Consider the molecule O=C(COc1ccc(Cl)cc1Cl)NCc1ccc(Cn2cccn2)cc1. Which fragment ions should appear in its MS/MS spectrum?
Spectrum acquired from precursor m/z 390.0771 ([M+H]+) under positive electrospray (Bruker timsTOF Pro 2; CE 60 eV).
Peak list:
moderate: 104.0623, 115.0547, 116.0621, 144.0575, 160.0760 | major: 91.0545, 117.0702, 120.0574
Ion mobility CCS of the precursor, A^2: 190.0
